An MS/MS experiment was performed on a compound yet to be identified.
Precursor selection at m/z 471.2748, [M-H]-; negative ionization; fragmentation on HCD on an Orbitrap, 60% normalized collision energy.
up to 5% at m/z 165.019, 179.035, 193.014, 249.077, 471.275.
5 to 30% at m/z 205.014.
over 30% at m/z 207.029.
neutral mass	472.2825
fragments	207.029 C10H7O5-, 205.014 C10H5O5-, 193.014 C9H5O5-
formula	C28H40O6
smiles	CC(C)CC(c1c(O)c(C=O)c(O)c(C=O)c1O)C1(C)CCC2C1C1C(CCC2(C)O)C1(C)C
main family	Myrtaceae
